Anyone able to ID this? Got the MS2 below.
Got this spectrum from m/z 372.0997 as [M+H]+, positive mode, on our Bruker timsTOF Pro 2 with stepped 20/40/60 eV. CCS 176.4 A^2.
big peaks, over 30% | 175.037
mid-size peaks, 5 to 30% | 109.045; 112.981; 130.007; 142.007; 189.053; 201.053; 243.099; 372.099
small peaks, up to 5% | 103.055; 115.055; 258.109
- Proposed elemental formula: C16H16F3N3O2S
- SMILES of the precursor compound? FC(F)(F)Oc1ccc(CC2(C)CCCN2C(=O)c2csnn2)cc1
